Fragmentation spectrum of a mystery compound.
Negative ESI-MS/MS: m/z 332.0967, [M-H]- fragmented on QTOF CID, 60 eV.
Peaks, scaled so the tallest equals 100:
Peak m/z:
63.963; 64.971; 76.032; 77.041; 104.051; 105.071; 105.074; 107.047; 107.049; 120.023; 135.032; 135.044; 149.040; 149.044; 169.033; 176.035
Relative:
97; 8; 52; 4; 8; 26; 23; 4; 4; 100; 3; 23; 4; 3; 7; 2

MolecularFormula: C17H19NO4S
Report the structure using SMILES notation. COC(=O)c1ccc(CNS(=O)(=O)c2ccc(C)cc2C)cc1
